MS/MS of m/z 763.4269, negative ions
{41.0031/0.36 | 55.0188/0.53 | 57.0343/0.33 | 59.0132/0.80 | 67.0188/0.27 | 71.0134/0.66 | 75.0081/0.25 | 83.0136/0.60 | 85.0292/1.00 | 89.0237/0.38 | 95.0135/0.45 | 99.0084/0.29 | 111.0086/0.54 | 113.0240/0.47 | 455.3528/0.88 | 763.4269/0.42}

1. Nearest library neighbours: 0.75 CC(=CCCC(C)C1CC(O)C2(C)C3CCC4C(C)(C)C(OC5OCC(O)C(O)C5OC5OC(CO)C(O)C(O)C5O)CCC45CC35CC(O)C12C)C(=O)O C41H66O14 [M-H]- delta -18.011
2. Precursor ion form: [M-H]-
3. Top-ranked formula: C41H64O13
4. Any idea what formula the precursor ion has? C41H63O13-
5. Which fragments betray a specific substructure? 113.0240 = hexuronic-acid or hexose ring fragment, 59.0132 = acetate or sugar cross-ring ion
6. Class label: Lipids and lipid-like molecules > Prenol lipids > Terpene glycosides
7. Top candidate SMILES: CC1(C)CCC2(C(=O)O)CCC3(C)C(=CCC4C5(C)CCC(OC6OC(C(=O)O)C(O)C(OC7OCC(O)C(O)C7O)C6O)C(C)(C)C5CCC43C)C2C1
8. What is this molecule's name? Momordin Ic
9. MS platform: Orbitrap ID-X, MSn scans merged into one pseudo-MS2
10. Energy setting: merged NCE 20/40/60
